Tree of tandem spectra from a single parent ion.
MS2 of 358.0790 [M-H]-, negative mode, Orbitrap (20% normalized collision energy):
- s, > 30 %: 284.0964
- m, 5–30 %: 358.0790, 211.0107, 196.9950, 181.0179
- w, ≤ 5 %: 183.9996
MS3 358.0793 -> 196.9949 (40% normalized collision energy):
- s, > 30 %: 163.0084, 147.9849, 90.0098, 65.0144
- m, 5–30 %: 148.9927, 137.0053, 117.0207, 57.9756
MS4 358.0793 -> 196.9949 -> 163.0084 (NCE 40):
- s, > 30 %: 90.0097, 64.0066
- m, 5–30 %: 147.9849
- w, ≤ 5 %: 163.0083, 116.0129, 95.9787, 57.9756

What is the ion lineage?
C16H16N5OS2- -(C10H11NO)-> C6H5N4S2- -(H2S)-> C6H3N4S-
formula	C16H17N5OS2
smiles	CSc1nc(N)nc(SCC(=O)Nc2c(C)cccc2C)c1C#N
